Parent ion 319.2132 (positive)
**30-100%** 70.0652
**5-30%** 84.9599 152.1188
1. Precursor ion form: [M+H]+
2. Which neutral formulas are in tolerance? C17H26N4O2 (+1.1 ppm), C14H27FN4O3 (-2.5 ppm), C17H34OS2 (+2.6 ppm), C12H27ClN8 (+3.8 ppm), C15H31N2O3P (-4.1 ppm); 7 CHNOPSFCl formulas within 5 ppm
3. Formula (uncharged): C17H26N4O2
4. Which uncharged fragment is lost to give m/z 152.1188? C9H13NO2
5. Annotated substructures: amide, pyrrolidine, imidazole
6. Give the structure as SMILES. CCCC(=O)N1CCCC1C(=O)N1CCC(c2nccn2C)C1
7. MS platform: Orbitrap ID-X
8. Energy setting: NCE 60
